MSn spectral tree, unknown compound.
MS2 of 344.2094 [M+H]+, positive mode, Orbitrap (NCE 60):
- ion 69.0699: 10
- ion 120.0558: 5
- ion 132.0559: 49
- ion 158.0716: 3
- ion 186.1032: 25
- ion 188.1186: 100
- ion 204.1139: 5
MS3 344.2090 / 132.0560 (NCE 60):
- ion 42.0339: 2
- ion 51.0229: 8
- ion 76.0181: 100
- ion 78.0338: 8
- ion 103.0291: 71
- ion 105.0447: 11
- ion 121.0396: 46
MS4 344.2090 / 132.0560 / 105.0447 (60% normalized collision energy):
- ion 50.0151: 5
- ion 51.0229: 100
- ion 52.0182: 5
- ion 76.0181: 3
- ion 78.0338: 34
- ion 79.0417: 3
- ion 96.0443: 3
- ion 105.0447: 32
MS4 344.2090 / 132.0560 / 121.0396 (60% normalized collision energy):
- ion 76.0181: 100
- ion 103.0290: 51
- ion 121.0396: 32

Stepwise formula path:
C18H26N5O2+, minus C11H20N2O2 gives C7H6N3+, minus CHN gives C6H5N2+
FORMULA: C18H25N5O2
SMILES: CCCCN(C)C(=O)c1nc(-c2ccnc(N3CCCCC3)c2)no1
NAME: N-BUTYL-N-METHYL-3-[2-(PIPERIDIN-1-YL)PYRIDIN-4-YL]-1,2,4-OXADIAZOLE-5-CARBOXAMIDE
